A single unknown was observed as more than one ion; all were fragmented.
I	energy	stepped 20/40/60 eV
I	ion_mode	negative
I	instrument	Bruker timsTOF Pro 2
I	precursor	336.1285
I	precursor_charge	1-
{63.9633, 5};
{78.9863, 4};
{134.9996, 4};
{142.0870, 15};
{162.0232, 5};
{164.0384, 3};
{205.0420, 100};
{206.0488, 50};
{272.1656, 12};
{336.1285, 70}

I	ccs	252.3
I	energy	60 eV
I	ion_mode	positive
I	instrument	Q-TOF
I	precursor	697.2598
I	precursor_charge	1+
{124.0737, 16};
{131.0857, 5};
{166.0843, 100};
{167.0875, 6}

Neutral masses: 337.1358 from 336.1285 as [M-H]-, 337.1353 from 697.2598 as [2M+Na]+.
Q: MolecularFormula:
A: C17H23NO4S
Q: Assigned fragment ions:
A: from the [2M+Na]+ precursor, 166.0843 C7H13NNaO2+; 131.0857 C10H11+; 124.0737 C5H11NNaO+
Q: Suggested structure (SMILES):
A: O1CCCC1CNC(=O)CS(=O)(=O)C1CCCc2ccccc21
